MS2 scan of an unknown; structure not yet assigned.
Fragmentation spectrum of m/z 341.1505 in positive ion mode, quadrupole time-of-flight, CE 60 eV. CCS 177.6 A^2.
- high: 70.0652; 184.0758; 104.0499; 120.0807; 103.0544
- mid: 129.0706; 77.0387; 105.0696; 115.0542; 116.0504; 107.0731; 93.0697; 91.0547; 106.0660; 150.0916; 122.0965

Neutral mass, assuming [M+H]+: 341.1505 - 1.0073 = 340.1432 Da.
10 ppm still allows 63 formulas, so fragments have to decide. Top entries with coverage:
C12H20N8O2S +0.7 ppm, 100%
C20H16N6 -1.2 ppm, 100%
C19H20N2O4 +2.7 ppm, 100%
C17H17FN6O -4.6 ppm, 100%
Fragment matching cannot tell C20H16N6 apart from C19H20N2O4; the correct formula is C19H20N2O4 (+2.7 ppm, RDBE 11).
Candidate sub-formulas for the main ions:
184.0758 C12H10NO+, loss of C7H11NO3
150.0916 C9H12NO+, loss of C10H9NO3
116.0504 C8H6N+, loss of C11H15NO4
77.0387 C6H5+, loss of C13H16N2O4; phenyl
70.0652 C4H8N+, loss of C15H13NO4; pyrrolinium (proline/pyrrolidine immonium)
Pieces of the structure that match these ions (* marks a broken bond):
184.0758 *c1nc(-c2ccccc2)oc1C1CC1
77.0387 *c1ccccc1
70.0652 *C1CCN(*)C1
Note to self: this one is CC(=O)N1CCC(OC(=O)c2nc(-c3ccccc3)oc2C2CC2)C1, C19H20N2O4.
